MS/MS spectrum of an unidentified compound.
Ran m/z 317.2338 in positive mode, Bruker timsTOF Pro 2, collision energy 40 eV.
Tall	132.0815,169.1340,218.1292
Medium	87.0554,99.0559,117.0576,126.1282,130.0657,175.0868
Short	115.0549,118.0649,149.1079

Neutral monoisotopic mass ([M+H]+): 317.2338 - 1.0073 = 316.2265 Da
My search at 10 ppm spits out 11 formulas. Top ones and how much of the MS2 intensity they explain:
C18H28N4O +0.7 ppm, 100%
C8H26F2N10O +1.9 ppm, 34%
C15H29FN4O2 -2.9 ppm, 31%
C16H33N2O2P -4.6 ppm, 31%
Preferred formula C18H28N4O -- +0.7 ppm, RDBE 7, strongest fragment support.
Fragments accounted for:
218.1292 C12H16N3O+, loss of C6H13N
175.0868 C10H11N2O+, loss of C8H18N2
169.1340 C9H17N2O+, loss of C9H12N2
132.0815 C9H10N+, loss of C9H19N3O
130.0657 C9H8N+, loss of C9H21N3O
Substructure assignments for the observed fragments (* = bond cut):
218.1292 *CCNC(=O)N1CCCC1c1cccnc1
175.0868 *C(=O)N1CCCC1c1cccnc1
169.1340 *C(=O)NCCN1CCC(C)CC1
132.0815 *CCCC(*)c1cccnc1
Annotation: CC1CCN(CCNC(=O)N2CCCC2c2cccnc2)CC1, C18H28N4O
